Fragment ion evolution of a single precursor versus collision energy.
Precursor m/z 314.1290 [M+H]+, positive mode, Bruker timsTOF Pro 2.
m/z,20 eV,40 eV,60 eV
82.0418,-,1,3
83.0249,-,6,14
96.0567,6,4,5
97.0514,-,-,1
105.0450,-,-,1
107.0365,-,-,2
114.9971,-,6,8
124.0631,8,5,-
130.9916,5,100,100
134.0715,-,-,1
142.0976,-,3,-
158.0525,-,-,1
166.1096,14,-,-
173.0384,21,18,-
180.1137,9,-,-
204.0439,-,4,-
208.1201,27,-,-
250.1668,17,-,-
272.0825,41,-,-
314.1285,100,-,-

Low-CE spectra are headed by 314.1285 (C12H20N5O3S+); high-CE spectra are headed by 130.9916 (C3H3N2O2S+).
{"formula": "C12H19N5O3S", "smiles": "CC(C)(C)c1nc(NS(=O)(=O)c2cnn(C(C)C)c2)no1"}
